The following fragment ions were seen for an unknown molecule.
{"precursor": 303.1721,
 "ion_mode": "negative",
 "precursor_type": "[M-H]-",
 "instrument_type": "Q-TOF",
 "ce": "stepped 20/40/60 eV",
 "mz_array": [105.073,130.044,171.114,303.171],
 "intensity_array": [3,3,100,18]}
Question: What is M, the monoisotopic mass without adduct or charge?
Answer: 304.1787
Question: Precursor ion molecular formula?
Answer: C17H23N2O3-
Question: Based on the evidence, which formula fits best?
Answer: C17H24N2O3
Question: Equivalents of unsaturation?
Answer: 7
Question: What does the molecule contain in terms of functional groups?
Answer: carboxylic acid, amide, tertiary amine, benzene ring, piperazine
Question: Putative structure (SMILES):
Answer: Cc1ccccc1CC(=O)N1CCN(CCCC(=O)O)CC1
